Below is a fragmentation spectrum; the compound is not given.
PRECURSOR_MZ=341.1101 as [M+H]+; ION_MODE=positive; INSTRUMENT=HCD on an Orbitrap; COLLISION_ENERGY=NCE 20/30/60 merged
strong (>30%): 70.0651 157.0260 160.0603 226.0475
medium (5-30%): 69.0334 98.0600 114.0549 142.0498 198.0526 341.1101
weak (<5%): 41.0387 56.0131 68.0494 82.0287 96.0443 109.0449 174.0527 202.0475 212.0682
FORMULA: C16H15F3N2O3
SMILES: Cn1c(C(=O)N2CCC(C(=O)O)C2)cc2cc(C(F)(F)F)ccc21
